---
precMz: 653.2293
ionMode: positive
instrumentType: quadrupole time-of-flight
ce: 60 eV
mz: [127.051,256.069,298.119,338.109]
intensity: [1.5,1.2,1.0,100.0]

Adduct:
[2M+Na]+
Mass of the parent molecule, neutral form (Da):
315.1195
Give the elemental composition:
C14H16F3N3O2
2D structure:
NC12CCC1CN(C(=O)c1cccn(CC(F)(F)F)c1=O)C2
